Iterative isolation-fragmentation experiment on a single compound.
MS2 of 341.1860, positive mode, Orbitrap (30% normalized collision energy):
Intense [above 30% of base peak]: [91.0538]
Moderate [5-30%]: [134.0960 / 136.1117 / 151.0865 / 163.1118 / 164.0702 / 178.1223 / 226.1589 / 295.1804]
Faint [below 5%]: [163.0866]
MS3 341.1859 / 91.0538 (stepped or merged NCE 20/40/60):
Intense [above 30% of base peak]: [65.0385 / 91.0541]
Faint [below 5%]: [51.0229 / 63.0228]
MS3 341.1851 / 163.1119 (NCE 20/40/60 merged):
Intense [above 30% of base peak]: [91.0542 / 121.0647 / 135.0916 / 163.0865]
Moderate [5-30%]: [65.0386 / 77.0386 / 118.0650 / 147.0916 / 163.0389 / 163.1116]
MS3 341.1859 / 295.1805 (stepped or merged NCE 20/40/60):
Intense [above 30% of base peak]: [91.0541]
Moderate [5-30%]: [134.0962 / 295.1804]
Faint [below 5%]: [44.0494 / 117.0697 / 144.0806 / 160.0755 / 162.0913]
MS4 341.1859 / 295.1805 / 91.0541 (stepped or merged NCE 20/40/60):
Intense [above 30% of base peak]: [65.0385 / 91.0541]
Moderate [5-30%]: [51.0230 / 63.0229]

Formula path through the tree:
C20H25N2O3+, minus C13H18N2O3 gives C7H7+
C20H25N2O3+, minus CH2O2 gives C19H23N2O+, minus C12H16N2O gives C7H7+
1. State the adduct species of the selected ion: [M+H]+
2. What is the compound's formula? C20H24N2O3
3. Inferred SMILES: CCc1cccc(C)c1NC(=O)CC(NCc1ccccc1)C(=O)O
